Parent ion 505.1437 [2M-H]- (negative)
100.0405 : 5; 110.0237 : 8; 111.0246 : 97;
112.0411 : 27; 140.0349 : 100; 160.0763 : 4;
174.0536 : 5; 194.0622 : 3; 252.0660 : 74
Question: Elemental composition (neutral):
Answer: C12H12FNO4
Question: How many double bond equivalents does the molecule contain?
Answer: 7
Question: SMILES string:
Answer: O=C(COc1ccccc1F)NC1(C(=O)O)CC1
Question: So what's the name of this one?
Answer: 1-[2-(2-fluorophenoxy)acetamido]cyclopropane-1-carboxylic acid
Question: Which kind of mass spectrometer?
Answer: Bruker timsTOF Pro 2
Question: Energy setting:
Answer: 40 eV
Question: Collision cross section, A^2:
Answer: 213.5
